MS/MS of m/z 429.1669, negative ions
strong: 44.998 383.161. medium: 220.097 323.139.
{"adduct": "[M+HCOO]-", "candidate_formulas": "C21H24N2O5 (+0.5 ppm), C19H26F2N2O2S (+1.0 ppm), C22H28N2S2 (-1.8 ppm), C14H21FN8O4 (+4.5 ppm); 43 CHNOPSFCl formulas within 5 ppm", "formula": "C21H24N2O5", "fragments": "383.161 C21H23N2O5-, 323.139 C19H19N2O3-, 220.097 C12H14NO3-", "neutral_losses": "CH2O2 (formic acid from the adduct) to 383.161", "smiles": "COc1ccc(NC(=O)COc2ccc(C(=O)N3CCCC3)cc2OC)cc1", "instrument": "Orbitrap ID-X", "collision_energy": "15% (normalized)"}
